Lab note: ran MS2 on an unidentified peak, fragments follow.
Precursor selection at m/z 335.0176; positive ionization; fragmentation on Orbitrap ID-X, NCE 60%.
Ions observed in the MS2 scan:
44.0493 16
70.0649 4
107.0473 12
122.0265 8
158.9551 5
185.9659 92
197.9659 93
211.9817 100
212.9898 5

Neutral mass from [M+H]+: 335.0176 - 1.0073 = 334.0103 Da.
Allowing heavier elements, C10H15BrN4O2S fits at +1.2 ppm (RDBE 5).
Top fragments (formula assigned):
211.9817 C7H7BrN3+, loss of C3H9NO2S
197.9659 C6H5BrN3+, loss of C4H11NO2S
185.9659 C5H5BrN3+, loss of C5H11NO2S
107.0473 C5H5N3+, loss of C5H11BrNO2S
44.0493 C2H6N+, loss of C8H10BrN3O2S
Which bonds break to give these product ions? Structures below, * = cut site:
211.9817 *C1CN(c2ncc(Br)cn2)C1
197.9659 *CN(C*)c1ncc(Br)cn1
Our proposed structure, CN(CC1CN(c2ncc(Br)cn2)C1)S(C)(=O)=O, matches the formula C10H15BrN4O2S.
